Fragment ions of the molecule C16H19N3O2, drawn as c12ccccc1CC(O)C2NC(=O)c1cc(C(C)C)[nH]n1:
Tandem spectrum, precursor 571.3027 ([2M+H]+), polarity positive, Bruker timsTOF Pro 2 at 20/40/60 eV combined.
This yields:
137.071 , 100 (C7H9N2O+) | 286.156 , 92 (C16H20N3O2+) | 154.099 , 77 (C7H12N3O+) | 133.067 , 18 (C9H9O+) | 138.069 , 4
CCS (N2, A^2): 259.5
